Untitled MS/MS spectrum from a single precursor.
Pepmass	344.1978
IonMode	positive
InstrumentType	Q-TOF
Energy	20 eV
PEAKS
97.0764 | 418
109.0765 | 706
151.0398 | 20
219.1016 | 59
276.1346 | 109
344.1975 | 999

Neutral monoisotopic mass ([M+H]+): 344.1978 - 1.0073 = 343.1905 Da
Exam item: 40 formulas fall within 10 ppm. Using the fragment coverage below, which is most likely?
C12H25N9OS +0.7 ppm, 100%
C19H25N3O3 +2.7 ppm, 100%
C17H22FN7 -4.5 ppm, 100%
Coverage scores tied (C19H25N3O3, C17H22FN7); formula set to C19H25N3O3 (+2.7 ppm, RDBE 9).
Major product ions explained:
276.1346 C14H18N3O3+, loss of C5H8
219.1016 C13H15O3+, loss of C6H11N3
109.0765 C6H9N2+, loss of C13H17NO3
97.0764 C5H9N2+, loss of C14H17NO3
Pieces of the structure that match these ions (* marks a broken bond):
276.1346 *Oc1cc(C(=O)NCc2cnn(C)c2C)ccc1OC
219.1016 *C(=O)c1ccc(OC)c(OC2CCCC2)c1
109.0765 *Cc1cnn(C)c1C
97.0764 *c1cnn(C)c1C
Assigned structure COc1ccc(C(=O)NCc2cnn(C)c2C)cc1OC1CCCC1; molecular formula C19H25N3O3.
